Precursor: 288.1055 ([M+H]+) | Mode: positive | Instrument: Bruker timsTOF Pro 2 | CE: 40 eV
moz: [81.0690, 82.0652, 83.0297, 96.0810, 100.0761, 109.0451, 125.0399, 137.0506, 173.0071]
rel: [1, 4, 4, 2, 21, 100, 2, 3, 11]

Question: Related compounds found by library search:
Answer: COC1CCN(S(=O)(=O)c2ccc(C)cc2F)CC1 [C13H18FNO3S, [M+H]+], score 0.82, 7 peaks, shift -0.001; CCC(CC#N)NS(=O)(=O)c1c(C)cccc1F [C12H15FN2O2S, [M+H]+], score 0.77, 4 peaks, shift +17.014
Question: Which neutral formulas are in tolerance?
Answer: C13H18FNO3S (-3.2 ppm), C13H15F2NO4 (+4.6 ppm), C7H18ClN5O5 (-5.0 ppm), C7H16F2N5O3P (+8.2 ppm), C16H14FNO3 (+8.5 ppm); 32 CHNOPSFCl formulas within 10 ppm
Question: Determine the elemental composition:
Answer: C13H18FNO3S
Question: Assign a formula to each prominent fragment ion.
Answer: 173.0071 C7H6FO2S+; 109.0451 C7H6F+; 100.0761 C5H10NO+; 82.0652 C5H8N+
Question: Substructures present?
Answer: alcohol, sulfonamide, benzene ring, piperidine, aryl fluoride
Question: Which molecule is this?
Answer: 1-(4-fluoro-2-methylbenzenesulfonyl)-2-methylpiperidin-4-ol
Question: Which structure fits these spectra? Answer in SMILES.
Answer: C1CN(S(=O)(=O)c2ccc(F)cc2C)C(C)CC1O
